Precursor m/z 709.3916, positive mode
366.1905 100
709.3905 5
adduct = [2M+Na]+
neutral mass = 343.2008
formula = C18H25N5O2
instrument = Bruker timsTOF Pro 2
collision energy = 20/40/60 eV combined
ccs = 265.0
